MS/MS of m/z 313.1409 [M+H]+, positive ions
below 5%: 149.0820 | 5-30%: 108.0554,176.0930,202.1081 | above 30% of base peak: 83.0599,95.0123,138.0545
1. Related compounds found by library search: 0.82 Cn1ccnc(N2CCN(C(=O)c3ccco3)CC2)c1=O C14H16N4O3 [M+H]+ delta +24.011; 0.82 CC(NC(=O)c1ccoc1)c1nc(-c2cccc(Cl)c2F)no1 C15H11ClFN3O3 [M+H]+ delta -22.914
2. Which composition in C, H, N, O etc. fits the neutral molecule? C15H16N6O2
3. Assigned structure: Cc1nccn1-c1cc(NCCNC(=O)c2ccco2)ncn1
4. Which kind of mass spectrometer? Orbitrap ID-X
5. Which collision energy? NCE 60%
